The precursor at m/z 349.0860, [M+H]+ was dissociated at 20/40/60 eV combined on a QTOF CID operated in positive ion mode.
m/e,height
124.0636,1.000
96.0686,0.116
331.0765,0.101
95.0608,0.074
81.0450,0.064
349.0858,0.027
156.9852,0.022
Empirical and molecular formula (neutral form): C16H16N2O5S
Propose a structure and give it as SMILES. Cn1cccc(NS(=O)(=O)c2cc(C(=O)O)cc3c2CCC3)c1=O
